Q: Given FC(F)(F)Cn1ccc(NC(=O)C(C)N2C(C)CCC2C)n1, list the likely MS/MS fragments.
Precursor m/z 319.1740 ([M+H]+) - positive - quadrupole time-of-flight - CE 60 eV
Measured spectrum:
192.0756 3 C7H9F3N3+
176.0431 5 C6H5F3N3+
166.0596 2 C5H7F3N3+
126.1286 100 C8H16N+
84.0812 4 C5H10N+
83.0857 15 C6H11+
70.0656 14 C4H8N+
